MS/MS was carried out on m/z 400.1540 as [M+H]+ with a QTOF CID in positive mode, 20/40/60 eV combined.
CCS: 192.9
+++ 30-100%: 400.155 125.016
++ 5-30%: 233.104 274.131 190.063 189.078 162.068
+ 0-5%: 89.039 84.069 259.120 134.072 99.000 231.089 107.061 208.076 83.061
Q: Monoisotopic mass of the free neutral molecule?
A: 399.1462
Q: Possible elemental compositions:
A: C20H22ClN5O2 (+1.3 ppm), C12H23ClF5N5O2 (+1.7 ppm), C15H23Cl2N9 (+3.4 ppm), C16H30ClNO6S (-3.8 ppm); 118 CHNOPSFCl formulas within 10 ppm
Q: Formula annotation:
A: C20H22ClN5O2
Q: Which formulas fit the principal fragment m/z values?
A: 125.016 C7H6Cl+
Q: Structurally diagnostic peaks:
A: 125.016 = chlorobenzyl
Q: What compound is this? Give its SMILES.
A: Cc1cc(C(=O)N2CCN(Cc3ccccc3Cl)CC2)c2c(=O)[nH]n(C)c2n1
Q: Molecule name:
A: 4-{4-[(2-chlorophenyl)methyl]piperazine-1-carbonyl}-1,6-dimethyl-1H,2H,3H-pyrazolo[3,4-b]pyridin-3-one
